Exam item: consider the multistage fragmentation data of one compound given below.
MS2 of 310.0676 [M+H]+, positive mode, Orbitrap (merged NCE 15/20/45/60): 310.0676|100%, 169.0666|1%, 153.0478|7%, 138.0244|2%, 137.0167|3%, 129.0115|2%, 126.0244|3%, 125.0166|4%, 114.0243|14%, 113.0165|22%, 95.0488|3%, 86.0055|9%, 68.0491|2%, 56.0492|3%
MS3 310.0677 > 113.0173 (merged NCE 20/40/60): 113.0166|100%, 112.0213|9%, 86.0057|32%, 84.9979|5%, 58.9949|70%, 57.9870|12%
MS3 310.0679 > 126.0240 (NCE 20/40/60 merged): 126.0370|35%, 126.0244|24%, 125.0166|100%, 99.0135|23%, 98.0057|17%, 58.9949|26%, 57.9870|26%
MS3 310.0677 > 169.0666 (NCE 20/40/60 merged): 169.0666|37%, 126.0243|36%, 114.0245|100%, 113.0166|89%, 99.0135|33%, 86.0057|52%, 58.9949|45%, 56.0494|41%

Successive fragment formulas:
C13H16N3O2S2+ -(C9H11NO2S)-> C4H5N2S+
C13H16N3O2S2+ -(C8H10NO2S)-> C5H6N2S+
C13H16N3O2S2+ -(C6H5O2S)-> C7H11N3S+
1. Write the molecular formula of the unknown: C13H15N3O2S2
2. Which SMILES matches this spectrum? O=S(=O)(NC1CCN(c2nccs2)C1)c1ccccc1
